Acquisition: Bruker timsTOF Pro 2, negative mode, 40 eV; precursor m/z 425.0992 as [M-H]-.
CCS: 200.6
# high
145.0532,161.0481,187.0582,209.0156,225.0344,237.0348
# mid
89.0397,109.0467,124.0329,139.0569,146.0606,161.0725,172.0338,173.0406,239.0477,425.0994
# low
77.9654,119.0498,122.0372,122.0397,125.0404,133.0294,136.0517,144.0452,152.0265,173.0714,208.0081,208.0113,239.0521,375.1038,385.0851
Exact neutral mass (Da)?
426.1061
Formula, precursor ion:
C19H19F2N2O5S-
Which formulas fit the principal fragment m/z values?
172.0338 C8H6F2O2-; 146.0606 C9H8NO-; 145.0532 C9H7NO-; 144.0452 C9H6NO-; 139.0569 C8H8FO-; 133.0294 C8H5O2-; 124.0329 C7H5FO-; 89.0397 C7H5-
Looking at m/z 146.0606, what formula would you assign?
C9H8NO-
Assign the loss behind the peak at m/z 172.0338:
C11H13N2O3S
Determine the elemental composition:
C19H20F2N2O5S
Degree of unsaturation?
10
Which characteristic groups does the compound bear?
lactam, methoxy, sulfonamide, benzene ring
Structure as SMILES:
COc1cc(CCNS(=O)(=O)c2ccc3c(c2)CCC(=O)N3)ccc1OC(F)F
What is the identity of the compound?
N-{2-[4-(difluoromethoxy)-3-methoxyphenyl]ethyl}-2-oxo-1,2,3,4-tetrahydroquinoline-6-sulfonamide
